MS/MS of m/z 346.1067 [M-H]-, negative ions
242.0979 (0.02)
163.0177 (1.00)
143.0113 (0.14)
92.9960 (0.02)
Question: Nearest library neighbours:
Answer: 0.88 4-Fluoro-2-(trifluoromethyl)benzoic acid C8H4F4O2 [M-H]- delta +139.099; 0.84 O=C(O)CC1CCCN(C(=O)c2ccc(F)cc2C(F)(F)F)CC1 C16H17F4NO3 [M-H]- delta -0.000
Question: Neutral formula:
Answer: C16H17F4NO3
Question: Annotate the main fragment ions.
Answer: 163.0177 C7H3F4-; 143.0113 C7H2F3-
Question: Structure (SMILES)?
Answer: O=C(O)CC1CCCN(C(=O)c2cc(F)cc(C(F)(F)F)c2)CC1
Question: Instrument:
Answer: Bruker timsTOF Pro 2
Question: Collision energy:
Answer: 40 eV
Question: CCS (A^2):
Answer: 177.9
